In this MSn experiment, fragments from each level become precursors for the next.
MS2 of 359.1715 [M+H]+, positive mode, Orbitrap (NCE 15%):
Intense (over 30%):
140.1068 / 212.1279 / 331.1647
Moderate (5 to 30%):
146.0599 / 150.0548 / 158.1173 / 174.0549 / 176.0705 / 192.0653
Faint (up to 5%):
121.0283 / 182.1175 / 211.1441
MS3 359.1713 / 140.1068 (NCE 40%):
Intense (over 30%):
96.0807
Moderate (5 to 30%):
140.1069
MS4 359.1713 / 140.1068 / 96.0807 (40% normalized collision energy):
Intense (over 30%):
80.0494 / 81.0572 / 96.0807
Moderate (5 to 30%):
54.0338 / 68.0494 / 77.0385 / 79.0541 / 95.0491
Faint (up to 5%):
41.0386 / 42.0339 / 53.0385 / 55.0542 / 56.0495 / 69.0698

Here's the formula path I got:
C18H23N4O4+, minus C10H9N3O3 gives C8H14NO+, minus C2H4O gives C6H10N+
Formula	C18H22N4O4
Smiles	C(CC(=O)N1CCCC(CCC(=O)O)C1)n1nnc2ccccc2c1=O
